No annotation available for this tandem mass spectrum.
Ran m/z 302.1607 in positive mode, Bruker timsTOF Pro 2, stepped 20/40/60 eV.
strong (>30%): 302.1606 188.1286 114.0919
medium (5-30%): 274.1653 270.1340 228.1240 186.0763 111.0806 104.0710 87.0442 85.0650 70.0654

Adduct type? [M+H]+
Which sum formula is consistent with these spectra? C14H23NO6
Suggested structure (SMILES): COC(=O)CCN(CC1CCCO1)C(=O)C1COCCO1
